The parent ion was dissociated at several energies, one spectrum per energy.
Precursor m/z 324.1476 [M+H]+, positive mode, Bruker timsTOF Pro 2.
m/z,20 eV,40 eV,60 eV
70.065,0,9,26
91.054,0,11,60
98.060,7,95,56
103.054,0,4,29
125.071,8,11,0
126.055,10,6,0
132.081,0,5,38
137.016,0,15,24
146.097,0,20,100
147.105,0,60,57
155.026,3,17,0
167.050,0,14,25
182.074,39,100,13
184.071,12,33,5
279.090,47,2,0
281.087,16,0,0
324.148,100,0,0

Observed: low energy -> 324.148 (C16H23ClN3O2+) base peak; high energy -> 146.097 (C10H12N+) base peak.
Note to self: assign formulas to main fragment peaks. 279.090 C14H16ClN2O2+, 182.074 C10H13ClN+, 147.105 C10H13N+, 146.097 C10H12N+, 137.016 C8H6Cl+, 132.081 C9H10N+, 126.055 C6H8NO2+, 125.071 C6H9N2O+
Determine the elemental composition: C16H22ClN3O2
Resolved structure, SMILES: CN(C)CC(NC(=O)CN1CCCC1=O)c1ccc(Cl)cc1
Chemical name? N-[1-(4-chlorophenyl)-2-(dimethylamino)ethyl]-2-(2-oxopyrrolidin-1-yl)acetamide
